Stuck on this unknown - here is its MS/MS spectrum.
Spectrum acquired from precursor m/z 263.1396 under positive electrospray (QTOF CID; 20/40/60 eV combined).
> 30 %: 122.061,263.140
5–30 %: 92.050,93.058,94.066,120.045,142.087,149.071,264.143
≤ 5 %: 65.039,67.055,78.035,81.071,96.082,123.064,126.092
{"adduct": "[M+H]+", "neutral_mass": "262.1317", "precursor_ion": "C14H19N2O3+", "fragments": "122.061 C7H8NO+, 120.045 C7H6NO+, 94.066 C6H8N+", "formula": "C14H18N2O3", "rdbe": "7", "groups": "carboxylic acid; amide; pyridine; piperidine", "smiles": "Cc1cncc(C(=O)N2CC(C(=O)O)CCC2C)c1"}
